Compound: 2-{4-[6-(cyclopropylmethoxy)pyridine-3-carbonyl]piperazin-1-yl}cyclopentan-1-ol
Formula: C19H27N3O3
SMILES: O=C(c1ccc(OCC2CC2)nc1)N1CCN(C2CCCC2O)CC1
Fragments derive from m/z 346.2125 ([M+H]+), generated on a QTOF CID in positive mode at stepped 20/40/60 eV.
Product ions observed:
strong (>30%): 346.213 [C19H28N3O3+] 176.071 [C10H10NO2+] 122.024 [C6H4NO2+]
medium (5-30%): 94.029 [C5H4NO+]
weak (<5%): 169.134 [C9H17N2O+] 153.139 [C9H17N2+]
Ion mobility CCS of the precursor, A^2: 196.1
